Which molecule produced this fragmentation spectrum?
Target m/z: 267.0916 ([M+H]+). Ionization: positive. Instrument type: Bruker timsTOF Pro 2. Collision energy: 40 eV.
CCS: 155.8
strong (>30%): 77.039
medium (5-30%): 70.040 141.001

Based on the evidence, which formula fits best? C11H14N4O2S. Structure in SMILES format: c1cccc(S(=O)(=O)NC(C)Cn2cncn2)c1. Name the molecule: N-[1-(1H-1,2,4-triazol-1-yl)propan-2-yl]benzenesulfonamide.
